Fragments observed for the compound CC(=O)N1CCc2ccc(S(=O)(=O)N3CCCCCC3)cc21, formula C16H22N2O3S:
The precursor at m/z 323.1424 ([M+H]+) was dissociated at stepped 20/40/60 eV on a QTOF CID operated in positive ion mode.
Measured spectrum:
70.0655 16 C4H8N+
84.0809 3 C5H10N+
91.0547 12 C7H7+
98.0972 65 C6H12N+
117.0580 14 C8H7N+
118.0659 85 C8H8N+
160.0766 60 C10H10NO+
224.0380 13 C10H10NO3S+
253.0635 3 C11H13N2O3S+
323.1424 100 C16H23N2O3S+
CCS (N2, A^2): 172.6
